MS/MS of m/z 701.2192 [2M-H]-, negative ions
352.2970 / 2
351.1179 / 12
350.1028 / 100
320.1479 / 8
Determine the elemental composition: C15H20F3NO3S. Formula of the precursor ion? C30H39F6N2O6S2-. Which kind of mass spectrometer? Bruker timsTOF Pro 2. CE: 20 eV. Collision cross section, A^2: 256.6.
